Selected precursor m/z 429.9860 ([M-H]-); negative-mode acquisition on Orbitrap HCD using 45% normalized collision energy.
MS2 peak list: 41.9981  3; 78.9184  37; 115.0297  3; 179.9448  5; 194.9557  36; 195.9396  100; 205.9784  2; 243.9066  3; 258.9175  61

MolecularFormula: C18H14BrN3O3S
Propose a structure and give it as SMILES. Cc1cccc2c(CC(=O)NS(=O)(=O)c3cc(Br)cc(C#N)c3)c[nH]c12
